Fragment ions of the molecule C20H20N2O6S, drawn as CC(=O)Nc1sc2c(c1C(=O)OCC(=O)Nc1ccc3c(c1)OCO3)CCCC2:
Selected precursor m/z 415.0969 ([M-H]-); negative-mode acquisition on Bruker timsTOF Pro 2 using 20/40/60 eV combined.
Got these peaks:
95.014/3; 107.038/3; 108.046/8; 118.030/3; 134.025/5; 136.041/27; 151.046/10; 152.054/7; 164.035/3; 165.043/3; 166.050/2; 194.048/100; 238.055/10; 373.087/4; 415.098/6
